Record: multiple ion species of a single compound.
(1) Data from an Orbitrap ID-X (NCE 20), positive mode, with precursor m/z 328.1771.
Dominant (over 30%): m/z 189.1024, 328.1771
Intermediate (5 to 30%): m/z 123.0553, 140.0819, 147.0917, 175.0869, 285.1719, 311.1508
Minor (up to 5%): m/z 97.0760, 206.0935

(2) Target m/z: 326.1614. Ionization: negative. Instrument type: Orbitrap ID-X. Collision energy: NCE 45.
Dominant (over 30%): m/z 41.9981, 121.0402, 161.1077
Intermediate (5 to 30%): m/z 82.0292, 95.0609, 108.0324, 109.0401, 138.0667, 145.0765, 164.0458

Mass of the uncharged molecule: 327.1698 from 328.1771 as [M+H]+, 327.1687 from 326.1614 as [M-H]-.
Molecular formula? C17H21N5O2
Fragmentation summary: from the [M-H]- precursor, 164.0458 C7H6N3O2-; 161.1077 C10H13N2-; 121.0402 C6H5N2O-; 109.0401 C5H5N2O-; 41.9981 CNO-
Putative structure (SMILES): Cn1nccc1C12CCC(C1)C2C(=O)NCCc1cnc(=O)[nH]c1
